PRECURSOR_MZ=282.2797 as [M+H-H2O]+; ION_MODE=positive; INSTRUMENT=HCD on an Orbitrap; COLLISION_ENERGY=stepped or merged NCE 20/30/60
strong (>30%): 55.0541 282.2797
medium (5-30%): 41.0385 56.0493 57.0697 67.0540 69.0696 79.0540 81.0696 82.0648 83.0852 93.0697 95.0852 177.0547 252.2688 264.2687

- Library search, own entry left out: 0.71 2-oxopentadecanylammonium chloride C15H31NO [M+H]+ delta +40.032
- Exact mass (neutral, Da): 299.2824
- Formula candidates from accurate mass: C18H37NO2 (+1.9 ppm)
- What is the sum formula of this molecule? C18H37NO2
- Is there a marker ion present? 264.2687 = d18:1 sphingoid base, 57.0697 = butyl cation
- Compound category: Amines
- Biosynthetic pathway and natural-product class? Fatty acids; Sphingolipids
- Proposed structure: CCCCCCCCCCCCCC=CC(O)C(N)CO
- Record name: sphingosine
